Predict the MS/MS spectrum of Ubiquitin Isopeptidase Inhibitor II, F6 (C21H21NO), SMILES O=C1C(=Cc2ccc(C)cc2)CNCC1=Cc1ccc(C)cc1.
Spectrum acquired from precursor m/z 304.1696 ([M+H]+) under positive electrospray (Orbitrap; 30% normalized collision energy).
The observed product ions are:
strong (>30%): 105.070 145.065 [C10H9O+] 120.081
medium (5-30%): 131.086 [C10H11+] 143.086 [C11H11+] 199.099 [C13H13NO+] 195.117 119.049 157.065 [C11H9O+] 174.092 [C11H12NO+] 167.086 [C13H11+] 259.149 [C20H19+]
